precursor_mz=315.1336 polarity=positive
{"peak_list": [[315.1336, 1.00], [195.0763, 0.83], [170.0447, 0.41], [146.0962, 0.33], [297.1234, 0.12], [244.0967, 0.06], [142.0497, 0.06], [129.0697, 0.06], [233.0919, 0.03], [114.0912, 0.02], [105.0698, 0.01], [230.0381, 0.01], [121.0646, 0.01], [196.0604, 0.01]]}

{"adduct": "[M+H]+", "candidate_formulas": "C17H18N2O4 (-1.1 ppm), C9H20ClFN6O3 (-2.0 ppm), C10H24ClN4O3P (-3.6 ppm), C8H17F3N8S (+4.5 ppm); 24 CHNOPSFCl formulas within 5 ppm", "formula": "C17H18N2O4", "groups": "amide; methoxy; benzene ring; pyridine; morpholine", "smiles": "COc1c[nH]c(C(=O)N2CCOC(c3ccccc3)C2)cc1=O", "instrument": "Orbitrap ID-X", "collision_energy": "NCE 20"}
